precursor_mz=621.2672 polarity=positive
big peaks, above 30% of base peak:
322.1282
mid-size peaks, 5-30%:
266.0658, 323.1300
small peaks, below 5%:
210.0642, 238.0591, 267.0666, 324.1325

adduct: [2M+Na]+
neutral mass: 299.1382
formula: C15H17N5O2
fragments: 322.1282 C15H17N5NaO2+; 266.0658 C11H9N5NaO2+
rdbe: 10
smiles: COc1ccccc1-c1noc(-c2cn(C(C)(C)C)nn2)n1
instrument: Bruker timsTOF Pro 2
collision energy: 40 eV
ccs: 243.9
